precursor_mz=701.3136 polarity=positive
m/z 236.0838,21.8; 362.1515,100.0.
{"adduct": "[2M+Na]+", "neutral_mass": "339.1617", "formula": "C16H25N3O3S", "fragments": "236.0838 C9H15N3NaOS+", "smiles": "CC(OCC1CC1)C(=O)N(CC1CN(C)CCO1)c1nccs1", "instrument": "Bruker timsTOF Pro 2", "collision_energy": "60 eV", "ccs": "261.4"}
